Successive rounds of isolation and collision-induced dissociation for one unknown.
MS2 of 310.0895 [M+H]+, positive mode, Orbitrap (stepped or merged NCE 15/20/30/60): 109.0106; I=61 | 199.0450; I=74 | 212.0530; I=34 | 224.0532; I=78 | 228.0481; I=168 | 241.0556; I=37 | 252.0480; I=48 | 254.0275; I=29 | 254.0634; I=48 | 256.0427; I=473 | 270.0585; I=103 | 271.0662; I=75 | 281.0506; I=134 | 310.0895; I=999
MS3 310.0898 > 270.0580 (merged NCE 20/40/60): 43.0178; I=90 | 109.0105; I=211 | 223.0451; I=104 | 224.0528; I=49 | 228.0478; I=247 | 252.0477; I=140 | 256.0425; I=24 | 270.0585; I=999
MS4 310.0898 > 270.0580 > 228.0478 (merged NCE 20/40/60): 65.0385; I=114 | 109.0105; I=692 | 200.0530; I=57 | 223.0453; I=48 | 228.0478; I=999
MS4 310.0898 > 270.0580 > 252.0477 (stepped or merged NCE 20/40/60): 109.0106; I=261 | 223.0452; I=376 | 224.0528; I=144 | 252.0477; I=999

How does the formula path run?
C18H16NO2S+ -(C3H4)-> C15H12NO2S+ -(C2H2O)-> C13H10NOS+
C18H16NO2S+ -(C3H4)-> C15H12NO2S+ -(H2O)-> C15H10NOS+
Elemental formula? C18H15NO2S. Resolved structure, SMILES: C#CCOc1ccc(-c2nc3ccccc3s2)cc1OCC.
